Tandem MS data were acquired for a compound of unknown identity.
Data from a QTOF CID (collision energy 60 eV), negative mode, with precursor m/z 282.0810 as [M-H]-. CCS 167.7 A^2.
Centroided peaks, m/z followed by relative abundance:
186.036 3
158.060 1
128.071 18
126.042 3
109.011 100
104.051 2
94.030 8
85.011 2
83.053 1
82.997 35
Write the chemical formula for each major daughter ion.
128.071 C6H10NO2-, 109.011 C6H5S-, 94.030 C5H4NO-, 82.997 C4H3S-
Neutral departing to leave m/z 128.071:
C7H6O2S
What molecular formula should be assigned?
C13H17NO4S
How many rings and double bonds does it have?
6
Translate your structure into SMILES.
O=C(O)CC(NC(=O)CC1CCCO1)c1cccs1
Name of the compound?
3-[2-(oxolan-2-yl)acetamido]-3-(thiophen-2-yl)propanoic acid
